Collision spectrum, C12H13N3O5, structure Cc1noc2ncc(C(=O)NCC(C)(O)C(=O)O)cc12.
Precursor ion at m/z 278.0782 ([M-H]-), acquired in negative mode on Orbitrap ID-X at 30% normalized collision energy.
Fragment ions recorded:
41.9980	20	CNO-
98.0243	6	C4H4NO2-
119.0242	8	C6H3N2O-
133.0406	4	C7H5N2O-
134.0117	5
146.0114	11	C7H2N2O2-
162.0302	9	C7H4N3O2-
174.0303	4	C8H4N3O2-
176.0458	47	C8H6N3O2-
177.0299	13
202.0248	6	C9H4N3O3-
216.0777	5	C11H10N3O2-
217.0484	100	C10H7N3O3-
232.0719	76	C11H10N3O3-
245.0433	13	C11H7N3O4-
260.0670	4	C12H10N3O4-
278.0776	66	C12H12N3O5-
